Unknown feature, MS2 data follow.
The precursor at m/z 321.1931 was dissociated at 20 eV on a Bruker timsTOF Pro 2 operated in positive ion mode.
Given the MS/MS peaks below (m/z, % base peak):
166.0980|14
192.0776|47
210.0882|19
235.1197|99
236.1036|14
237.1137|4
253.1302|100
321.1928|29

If [M+H]+ is correct, the neutral compound is 321.1931 - 1.0073 = 320.1858 Da.
Tolerance 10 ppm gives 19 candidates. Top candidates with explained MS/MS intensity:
C9H24N10OS +0.9 ppm, 100%
C14H29N2O4P -2.1 ppm, 99%
C15H29ClN2O3 -2.6 ppm, 99%
C16H24N4O3 +3.1 ppm, 99%
Tie-break: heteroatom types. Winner C16H24N4O3 (+3.1 ppm, RDBE 7); runner-up C9H24N10OS needs more element kinds.
With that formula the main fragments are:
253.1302 C11H17N4O3+, loss of C5H8
236.1036 C11H14N3O3+, loss of C5H11N
235.1197 C11H15N4O2+, loss of C5H10O
192.0776 C9H10N3O2+, loss of C7H15NO
166.0980 C8H12N3O+, loss of C8H13NO2
ID: Cn1cnc2c(c1=O)CCN(C(=O)NCCOC1CCCC1)C2  FORMULA: C16H24N4O3
